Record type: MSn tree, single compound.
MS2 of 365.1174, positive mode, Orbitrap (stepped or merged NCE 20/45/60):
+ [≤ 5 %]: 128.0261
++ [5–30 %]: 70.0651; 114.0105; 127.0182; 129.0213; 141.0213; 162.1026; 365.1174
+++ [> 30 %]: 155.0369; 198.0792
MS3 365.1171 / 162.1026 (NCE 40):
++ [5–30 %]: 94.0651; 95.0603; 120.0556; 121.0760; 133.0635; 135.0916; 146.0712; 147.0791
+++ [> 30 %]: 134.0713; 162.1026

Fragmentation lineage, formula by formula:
C17H19ClFN4O2+, minus C8H7ClFNO2 gives C9H12N3+
Ion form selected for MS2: [M+H]+. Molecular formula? C17H18ClFN4O2. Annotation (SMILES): COc1ccc(NC(=O)N2CCN(c3ccncc3Cl)CC2)cc1F.
